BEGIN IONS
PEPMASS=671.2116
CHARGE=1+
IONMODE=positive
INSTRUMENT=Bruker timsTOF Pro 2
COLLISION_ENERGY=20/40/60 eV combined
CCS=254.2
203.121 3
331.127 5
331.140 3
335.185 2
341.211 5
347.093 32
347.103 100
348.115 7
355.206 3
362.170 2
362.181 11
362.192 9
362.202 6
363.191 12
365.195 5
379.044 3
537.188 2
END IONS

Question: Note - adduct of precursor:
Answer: [2M+Na]+
Question: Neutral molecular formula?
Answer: C18H16N2O4
Question: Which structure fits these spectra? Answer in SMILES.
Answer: Cc1ccccc1-c1nnc(-c2ccc(C(=O)OCCO)cc2)o1
